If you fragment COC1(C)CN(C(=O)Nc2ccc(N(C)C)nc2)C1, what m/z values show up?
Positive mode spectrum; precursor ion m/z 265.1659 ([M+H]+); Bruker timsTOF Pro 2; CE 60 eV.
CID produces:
- above 30% of base peak: 120.0322 [C6H4N2O+] 121.0400 [C6H5N2O+]
- 5-30%: 92.0372 [C5H4N2+] 119.0242 [C6H3N2O+] 148.0511 [C7H6N3O+] 149.0584 162.0663 [C8H8N3O+] 164.0826 [C8H10N3O+]
- below 5%: 91.0294 [C5H3N2+]
Collision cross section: 167.7
